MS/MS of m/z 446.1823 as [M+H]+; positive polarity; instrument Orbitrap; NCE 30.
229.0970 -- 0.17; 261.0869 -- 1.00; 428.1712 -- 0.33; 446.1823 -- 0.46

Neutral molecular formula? C24H23N5O4
Determine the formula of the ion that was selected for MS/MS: C24H24N5O4+
Which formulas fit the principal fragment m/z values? 428.1712 C24H22N5O3+
Annotated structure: C(=O)(Nc1c(C)n(C)n(-c2ccccc2)c1=O)c1nn(-c2ccc(OCC)cc2)ccc1=O
